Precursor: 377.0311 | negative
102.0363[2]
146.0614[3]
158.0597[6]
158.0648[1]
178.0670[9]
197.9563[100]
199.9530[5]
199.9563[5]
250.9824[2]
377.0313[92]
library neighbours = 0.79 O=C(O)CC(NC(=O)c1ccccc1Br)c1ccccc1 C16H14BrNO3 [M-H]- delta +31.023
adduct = [M-H]-
formula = C17H16BrFN2O2
fragments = 197.9563 C7H5BrNO-; 178.0670 C10H9FNO-; 158.0597 C10H8NO-
smiles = O=C(CCNC(=O)c1ccc(Br)cc1)NCc1ccccc1F
name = 3-[(4-bromophenyl)formamido]-N-[(2-fluorophenyl)methyl]propanamide
instrument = Bruker timsTOF Pro 2
collision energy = 20 eV
ccs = 179.2
